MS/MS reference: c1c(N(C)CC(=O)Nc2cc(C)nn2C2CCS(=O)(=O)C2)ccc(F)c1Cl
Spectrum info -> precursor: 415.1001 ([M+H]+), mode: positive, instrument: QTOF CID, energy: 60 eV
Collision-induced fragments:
strong (>30%): 172.0334
medium (5-30%): 137.0640 136.0565 [C8H7FN+] 157.0096 156.0014 [C7H4ClFN+]
weak (<5%): 110.0534
